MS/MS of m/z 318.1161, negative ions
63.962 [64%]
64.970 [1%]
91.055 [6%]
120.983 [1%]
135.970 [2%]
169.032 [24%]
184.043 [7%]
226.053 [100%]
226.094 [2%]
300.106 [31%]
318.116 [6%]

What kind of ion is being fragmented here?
[M-H]-
Possible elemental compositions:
C18H14FN5 (+0.2 ppm), C10H24ClFN3O3P (+1.9 ppm), C17H21NO3S (-2.6 ppm); 21 CHNOPSFCl formulas within 5 ppm
Formula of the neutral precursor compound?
C17H21NO3S
What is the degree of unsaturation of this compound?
8
Enter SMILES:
Cc1cccc(CS(=O)(=O)NCC(O)Cc2ccccc2)c1
Instrument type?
Orbitrap ID-X
Energy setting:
NCE 30%
